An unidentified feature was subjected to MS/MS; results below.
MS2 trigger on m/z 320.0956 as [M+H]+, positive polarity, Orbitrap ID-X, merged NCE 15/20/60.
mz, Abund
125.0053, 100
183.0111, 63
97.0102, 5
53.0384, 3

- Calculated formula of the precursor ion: C16H18NO4S+
- Major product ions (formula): 183.0111 C8H7O3S+; 125.0053 C6H5OS+; 97.0102 C5H5S+
- What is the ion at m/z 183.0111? C8H7O3S+
- Name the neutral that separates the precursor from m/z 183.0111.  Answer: C8H11NO
- Composition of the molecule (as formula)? C16H17NO4S
- RDBE: 9
- Groups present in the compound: ester; amide; methoxy; benzene ring; thiophene
- Give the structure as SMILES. O=C(OCC(=O)Nc1cc(C)ccc1OC)c1sccc1C
